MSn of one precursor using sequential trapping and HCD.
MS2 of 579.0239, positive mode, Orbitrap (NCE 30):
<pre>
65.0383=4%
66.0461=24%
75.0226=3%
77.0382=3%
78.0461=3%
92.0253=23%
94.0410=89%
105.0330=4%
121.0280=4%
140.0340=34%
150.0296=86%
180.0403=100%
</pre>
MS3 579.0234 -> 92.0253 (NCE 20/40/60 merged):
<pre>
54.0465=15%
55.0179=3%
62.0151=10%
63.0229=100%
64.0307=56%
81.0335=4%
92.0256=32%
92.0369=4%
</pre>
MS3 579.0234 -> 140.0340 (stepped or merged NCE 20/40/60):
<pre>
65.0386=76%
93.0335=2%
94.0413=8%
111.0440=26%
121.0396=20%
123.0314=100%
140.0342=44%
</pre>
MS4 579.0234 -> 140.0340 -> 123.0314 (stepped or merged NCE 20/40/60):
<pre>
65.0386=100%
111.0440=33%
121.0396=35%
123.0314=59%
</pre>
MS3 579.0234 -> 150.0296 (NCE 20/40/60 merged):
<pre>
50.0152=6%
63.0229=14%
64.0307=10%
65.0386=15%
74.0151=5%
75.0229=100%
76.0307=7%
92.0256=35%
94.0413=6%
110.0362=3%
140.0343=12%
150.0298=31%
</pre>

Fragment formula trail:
C20H15N6O11S2+ -(C14H11N6O10S2)-> C6H4O+
C20H15N6O11S2+ -(C14H9N5O8S2)-> C6H6NO3+ -(HO)-> C6H5NO2+
{"adduct": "[M]+", "formula": "C20H15N6O11S2+", "smiles": "[O-][N+](=O)c1ccc(-[n+]2nc(-c3ccc(S(=O)(=O)O)cc3S(=O)(=O)O)nn2-c2ccc([N+](=O)[O-])cc2)c(OC)c1", "name": "WST-8"}
